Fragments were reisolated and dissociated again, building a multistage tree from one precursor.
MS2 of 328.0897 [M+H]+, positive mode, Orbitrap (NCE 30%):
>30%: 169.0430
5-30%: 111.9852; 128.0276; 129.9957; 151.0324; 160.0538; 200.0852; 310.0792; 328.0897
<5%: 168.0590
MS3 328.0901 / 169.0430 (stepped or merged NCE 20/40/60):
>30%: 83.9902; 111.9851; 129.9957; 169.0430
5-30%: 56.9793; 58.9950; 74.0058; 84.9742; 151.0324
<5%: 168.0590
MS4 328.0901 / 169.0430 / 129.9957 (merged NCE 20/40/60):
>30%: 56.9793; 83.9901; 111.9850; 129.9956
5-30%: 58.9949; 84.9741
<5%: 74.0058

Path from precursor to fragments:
C12H18N5O2S2+, minus C5H9N3OS gives C7H9N2OS+
- Which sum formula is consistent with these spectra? C12H17N5O2S2
- Inferred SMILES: COCCc1nsc(NC(C)CNC(=O)c2ccsn2)n1
